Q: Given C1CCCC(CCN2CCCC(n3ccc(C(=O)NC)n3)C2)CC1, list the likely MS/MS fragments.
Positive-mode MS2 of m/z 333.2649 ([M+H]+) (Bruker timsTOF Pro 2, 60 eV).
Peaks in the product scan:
70.0660   4 <C4H8N+> / 81.0701   2 <C6H9+> / 82.0655   4 <C5H8N+> / 83.0863   5 <C6H11+> / 84.0815   52 <C5H10N+>
95.0249   12 <C4H3N2O+> / 96.0812   3 <C6H10N+> / 98.0973   100 <C6H12N+> / 161.0708   5 <C9H9N2O+> / 208.2069   13 <C14H26N+>
Ion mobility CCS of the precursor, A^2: 186.3
